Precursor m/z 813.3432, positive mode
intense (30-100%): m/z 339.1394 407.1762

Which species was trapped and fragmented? [2M+H]+. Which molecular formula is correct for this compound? C19H26N4O4S. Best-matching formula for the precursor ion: C38H53N8O8S2+. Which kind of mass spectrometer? Bruker timsTOF Pro 2. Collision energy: 20/40/60 eV combined. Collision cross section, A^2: 270.3.
